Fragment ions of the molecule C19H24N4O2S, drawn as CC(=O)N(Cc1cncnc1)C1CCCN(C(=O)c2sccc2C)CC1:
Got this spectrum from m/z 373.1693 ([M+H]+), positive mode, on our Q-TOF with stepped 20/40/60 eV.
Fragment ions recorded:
|mass/charge|relative abundance [%]|
|---|---|
|97.0109|5|
|125.0059|100|
|127.0025|6|
|222.0944|5|
|231.1606|4|
|275.1502|7|
|331.1590|4|
|373.1696|19|
